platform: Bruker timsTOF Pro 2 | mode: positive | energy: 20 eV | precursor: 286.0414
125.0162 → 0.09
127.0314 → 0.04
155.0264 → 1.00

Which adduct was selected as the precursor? [M+H]+. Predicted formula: C11H12ClN3O2S. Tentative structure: COc1cccc(Cl)c1Cn1cnnc1S(C)=O.
